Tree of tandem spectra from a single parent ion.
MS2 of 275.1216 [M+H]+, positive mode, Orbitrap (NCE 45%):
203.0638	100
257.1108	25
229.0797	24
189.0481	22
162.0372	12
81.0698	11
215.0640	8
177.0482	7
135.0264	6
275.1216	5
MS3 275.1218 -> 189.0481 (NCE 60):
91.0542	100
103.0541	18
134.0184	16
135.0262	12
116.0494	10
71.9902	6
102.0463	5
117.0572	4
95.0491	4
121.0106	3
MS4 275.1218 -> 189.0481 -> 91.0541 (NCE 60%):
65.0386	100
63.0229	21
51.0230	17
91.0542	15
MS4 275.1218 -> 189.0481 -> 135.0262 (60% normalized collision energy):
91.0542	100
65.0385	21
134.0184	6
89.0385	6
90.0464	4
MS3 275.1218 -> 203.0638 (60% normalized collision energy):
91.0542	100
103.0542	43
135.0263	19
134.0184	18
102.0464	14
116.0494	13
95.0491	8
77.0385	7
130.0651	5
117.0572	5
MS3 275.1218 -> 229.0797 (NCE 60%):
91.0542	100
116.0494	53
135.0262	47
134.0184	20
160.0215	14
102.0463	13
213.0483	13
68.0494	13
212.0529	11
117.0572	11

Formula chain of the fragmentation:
C15H19N2OS+ -(C5H10O)-> C10H9N2S+ -(C2H2N2)-> C8H7S+
C15H19N2OS+ -(C4H8O)-> C11H11N2S+
C15H19N2OS+ -(C2H6O)-> C13H13N2S+
{"formula": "C15H18N2OS", "smiles": "OC1CCCN(c2ncc(-c3ccccc3)s2)CC1"}
